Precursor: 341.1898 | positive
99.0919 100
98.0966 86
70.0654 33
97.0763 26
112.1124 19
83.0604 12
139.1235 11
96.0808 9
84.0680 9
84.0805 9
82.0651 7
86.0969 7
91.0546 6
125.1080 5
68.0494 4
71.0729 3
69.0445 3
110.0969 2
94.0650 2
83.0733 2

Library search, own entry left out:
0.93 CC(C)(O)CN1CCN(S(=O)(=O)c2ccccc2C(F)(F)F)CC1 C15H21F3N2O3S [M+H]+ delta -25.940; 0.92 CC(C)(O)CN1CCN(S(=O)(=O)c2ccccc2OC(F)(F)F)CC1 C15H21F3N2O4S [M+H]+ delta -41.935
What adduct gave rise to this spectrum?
[M+H]+
Neutral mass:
340.1821
Write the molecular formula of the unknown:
C17H28N2O3S
Precursor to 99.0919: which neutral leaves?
C12H18O3S
Which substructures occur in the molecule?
alcohol, tertiary amine, sulfonamide, benzene ring, piperazine
Q: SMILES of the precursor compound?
CC(C)c1ccccc1S(=O)(=O)N1CCN(CC(C)(C)O)CC1
Instrument:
Bruker timsTOF Pro 2
Collision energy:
60 eV
Collision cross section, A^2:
181.3
